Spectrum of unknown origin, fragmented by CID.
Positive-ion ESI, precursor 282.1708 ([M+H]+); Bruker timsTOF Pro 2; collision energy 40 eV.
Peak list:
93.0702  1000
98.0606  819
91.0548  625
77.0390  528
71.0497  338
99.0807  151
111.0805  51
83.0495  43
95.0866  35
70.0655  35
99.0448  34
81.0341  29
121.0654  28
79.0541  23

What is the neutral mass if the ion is [M+H]+? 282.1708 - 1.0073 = 281.1635 Da.
14 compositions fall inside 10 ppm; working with C15H23NO4 (+2.9 ppm; RDBE 5).
Observed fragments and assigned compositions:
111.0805 C7H11O+, loss of C8H13NO3
99.0807 C6H11O+, loss of C9H13NO3
98.0606 C5H8NO+, loss of C10H16O3
93.0702 C7H9+, loss of C8H15NO4
91.0548 C7H7+, loss of C8H17NO4
77.0390 C6H5+, loss of C9H19NO4
71.0497 C4H7O+, loss of C11H17NO3
Annotation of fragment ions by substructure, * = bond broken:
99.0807 *C1(OCC)CCC1
98.0606 *NC(=O)C1(*)CCC1
93.0702 *C1CC2CC(*)C2C1
91.0548 *C1CC2CC(*)C2C1
Record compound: rac-(1R,5R,6S)-6-(1-ethoxycyclobutaneamido)bicyclo[3.2.0]heptane-3-carboxylic acid [C15H23NO4] CCOC1(C(=O)NC2CC3CC(C(=O)O)CC32)CCC1
